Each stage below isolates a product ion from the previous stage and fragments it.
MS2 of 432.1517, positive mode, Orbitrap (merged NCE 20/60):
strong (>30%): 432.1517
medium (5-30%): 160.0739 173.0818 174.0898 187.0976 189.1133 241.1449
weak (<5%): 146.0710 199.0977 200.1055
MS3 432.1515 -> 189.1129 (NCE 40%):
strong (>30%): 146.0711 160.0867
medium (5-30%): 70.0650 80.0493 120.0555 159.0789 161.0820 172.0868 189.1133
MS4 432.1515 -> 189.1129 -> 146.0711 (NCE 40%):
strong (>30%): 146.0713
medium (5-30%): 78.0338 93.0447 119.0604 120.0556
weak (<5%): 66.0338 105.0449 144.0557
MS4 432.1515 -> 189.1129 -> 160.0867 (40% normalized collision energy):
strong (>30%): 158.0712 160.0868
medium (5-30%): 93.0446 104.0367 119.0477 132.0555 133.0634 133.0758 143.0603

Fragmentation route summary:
C20H26N5O2S2+ -(C10H13NO2S2)-> C10H13N4+ -(C2H5N)-> C8H8N3+
C20H26N5O2S2+ -(C10H13NO2S2)-> C10H13N4+ -(CH3N)-> C9H10N3+
- Precursor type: [M+H]+
- Deduce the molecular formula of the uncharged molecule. C20H25N5O2S2
- Superclass/class: Organoheterocyclic compounds / Pyridines and derivatives
- Structure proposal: C1CCCC1NC1=Nc2ncccc2NC12CCCN(S(=O)(=O)c1cccs1)C2
- Structure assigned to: (Chimeric precursor selection)
